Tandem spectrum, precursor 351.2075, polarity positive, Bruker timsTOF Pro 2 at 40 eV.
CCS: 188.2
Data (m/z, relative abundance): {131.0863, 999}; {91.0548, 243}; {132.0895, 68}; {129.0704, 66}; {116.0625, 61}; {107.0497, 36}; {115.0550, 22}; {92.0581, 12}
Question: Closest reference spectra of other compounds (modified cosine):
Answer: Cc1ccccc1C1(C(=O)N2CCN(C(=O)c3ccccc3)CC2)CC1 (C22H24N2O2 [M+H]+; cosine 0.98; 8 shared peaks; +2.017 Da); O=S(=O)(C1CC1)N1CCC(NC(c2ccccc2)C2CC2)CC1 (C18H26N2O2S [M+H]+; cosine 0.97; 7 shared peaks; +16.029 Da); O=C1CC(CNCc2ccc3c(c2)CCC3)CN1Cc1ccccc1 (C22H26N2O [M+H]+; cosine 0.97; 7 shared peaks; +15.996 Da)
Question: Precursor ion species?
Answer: [M+H]+
Question: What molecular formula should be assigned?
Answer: C22H26N2O2
Question: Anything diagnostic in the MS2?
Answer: 91.0548 = benzyl/tropylium
Question: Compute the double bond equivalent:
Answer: 11
Question: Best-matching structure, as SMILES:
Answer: Cc1ccccc1C1(C(=O)N2CCN(Cc3cccc(O)c3)CC2)CC1
